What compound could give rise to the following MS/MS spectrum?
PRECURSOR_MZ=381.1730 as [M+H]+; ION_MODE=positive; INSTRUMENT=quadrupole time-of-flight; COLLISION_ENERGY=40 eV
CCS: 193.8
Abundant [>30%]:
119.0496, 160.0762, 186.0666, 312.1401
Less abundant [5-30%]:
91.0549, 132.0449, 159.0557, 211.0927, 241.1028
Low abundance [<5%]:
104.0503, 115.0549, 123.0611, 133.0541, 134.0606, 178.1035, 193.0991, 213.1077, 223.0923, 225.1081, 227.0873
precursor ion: C21H22FN4O2+
formula: C21H21FN4O2
groups: amide; benzene ring; morpholine; aryl fluoride
smiles: Cc1cc(C2CN(C(=O)c3ccccc3Cn3cncn3)CCO2)ccc1F
name: 2-(4-fluoro-3-methylphenyl)-4-{2-[(1H-1,2,4-triazol-1-yl)methyl]benzoyl}morpholine
